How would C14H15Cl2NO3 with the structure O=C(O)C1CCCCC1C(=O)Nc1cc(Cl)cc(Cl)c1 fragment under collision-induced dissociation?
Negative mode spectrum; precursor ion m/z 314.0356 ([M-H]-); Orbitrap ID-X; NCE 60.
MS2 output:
strong (>30%): 159.9725
medium (5-30%): 109.0656
weak (<5%): 88.0189 153.0557
